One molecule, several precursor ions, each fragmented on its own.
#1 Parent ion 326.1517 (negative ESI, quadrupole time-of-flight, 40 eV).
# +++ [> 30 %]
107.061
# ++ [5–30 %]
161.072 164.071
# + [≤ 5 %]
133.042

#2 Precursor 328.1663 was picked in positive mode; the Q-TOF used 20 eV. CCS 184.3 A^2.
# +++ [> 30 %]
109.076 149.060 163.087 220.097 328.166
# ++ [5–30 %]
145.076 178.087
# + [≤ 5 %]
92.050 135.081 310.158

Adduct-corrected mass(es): 327.1590 from 326.1517 as [M-H]-, 327.1590 from 328.1663 as [M+H]+.
Neutral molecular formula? C18H21N3O3
Fragmentation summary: from the [M-H]- precursor, 164.071 C9H10NO2-, 161.072 C9H9N2O-, 133.042 C7H5N2O-, 107.061 C6H7N2-
What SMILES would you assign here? COc1cc(C(=O)NCCC(=O)Nc2ccc(C)cn2)ccc1C
Compound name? 3-[(3-methoxy-4-methylphenyl)formamido]-N-(5-methylpyridin-2-yl)propanamide
